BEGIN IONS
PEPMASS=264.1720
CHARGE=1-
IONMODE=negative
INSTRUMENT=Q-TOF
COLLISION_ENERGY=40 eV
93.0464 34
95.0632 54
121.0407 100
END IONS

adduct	[M-H]-
formula	C14H23N3O2
fragments	121.0407 C6H5N2O-, 95.0632 C5H7N2-, 93.0464 C5H5N2-
smiles	CCCC1(CO)CCN(C(=O)Cc2cc(C)[nH]n2)C1
